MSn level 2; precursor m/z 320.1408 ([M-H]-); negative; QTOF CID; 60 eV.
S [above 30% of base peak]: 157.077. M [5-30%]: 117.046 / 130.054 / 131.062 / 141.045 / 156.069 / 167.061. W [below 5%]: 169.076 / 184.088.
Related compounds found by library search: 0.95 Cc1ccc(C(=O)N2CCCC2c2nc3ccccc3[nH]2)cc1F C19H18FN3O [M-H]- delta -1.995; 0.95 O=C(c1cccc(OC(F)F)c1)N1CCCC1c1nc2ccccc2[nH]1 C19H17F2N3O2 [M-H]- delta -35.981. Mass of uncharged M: 321.1477. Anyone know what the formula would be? C19H19N3O2. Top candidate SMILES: COc1cccc(C(=O)N2CCCC2c2nc3ccccc3[nH]2)c1.
